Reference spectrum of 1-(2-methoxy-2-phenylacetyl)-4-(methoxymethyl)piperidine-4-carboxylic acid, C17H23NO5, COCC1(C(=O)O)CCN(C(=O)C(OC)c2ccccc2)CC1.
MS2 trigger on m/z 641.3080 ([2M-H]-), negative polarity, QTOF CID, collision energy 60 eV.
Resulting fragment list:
intense (>30%): m/z 320.152 [C17H22NO5-],244.135 [C15H18NO2-],229.111
moderate (5-30%): m/z 119.050 [C8H7O-],172.098 [C8H14NO3-],212.108 [C14H14NO-]
faint (<5%): m/z 105.033 [C7H5O-],138.092 [C8H12NO-]
Ion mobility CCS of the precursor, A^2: 255.7
